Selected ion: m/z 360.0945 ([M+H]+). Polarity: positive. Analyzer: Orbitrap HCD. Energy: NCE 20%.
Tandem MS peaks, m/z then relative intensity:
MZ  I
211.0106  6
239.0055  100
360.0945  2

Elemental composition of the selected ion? C16H18N5OS2+
Give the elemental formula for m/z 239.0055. C8H7N4OS2+
Assigned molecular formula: C16H17N5OS2
Annotated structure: CSc1nc(N)nc(SCC(=O)Nc2c(C)cccc2C)c1C#N
